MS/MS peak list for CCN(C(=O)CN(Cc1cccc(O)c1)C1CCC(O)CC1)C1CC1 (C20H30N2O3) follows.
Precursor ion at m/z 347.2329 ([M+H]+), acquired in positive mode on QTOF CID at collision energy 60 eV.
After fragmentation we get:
strong (>30%): 107.049
medium (5-30%): 77.039 79.055
weak (<5%): 81.070 86.097
